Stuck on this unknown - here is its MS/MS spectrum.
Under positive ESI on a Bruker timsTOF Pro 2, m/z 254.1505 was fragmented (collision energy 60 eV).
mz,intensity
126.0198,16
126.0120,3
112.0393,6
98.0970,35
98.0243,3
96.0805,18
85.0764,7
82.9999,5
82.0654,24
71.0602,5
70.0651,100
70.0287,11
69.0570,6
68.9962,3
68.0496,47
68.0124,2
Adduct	[M+H]+
Formula	C12H19N3O3
Smiles	CCN1CCC(N(C)C(=O)c2cc(OC)no2)C1
